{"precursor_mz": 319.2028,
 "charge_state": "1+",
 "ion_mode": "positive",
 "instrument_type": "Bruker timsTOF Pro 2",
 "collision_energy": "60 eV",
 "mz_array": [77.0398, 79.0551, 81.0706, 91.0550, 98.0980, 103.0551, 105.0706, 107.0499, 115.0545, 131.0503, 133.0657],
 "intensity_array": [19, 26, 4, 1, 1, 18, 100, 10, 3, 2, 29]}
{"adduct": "[M+H]+", "formula": "C18H26N2O3", "groups": "urea, benzene ring", "name": "1-(3,4-dihydro-2H-1-benzopyran-3-yl)-3-[2-(3-ethoxycyclobutyl)ethyl]urea", "smiles": "CCOC1CC(CCNC(=O)NC2COc3ccccc3C2)C1"}
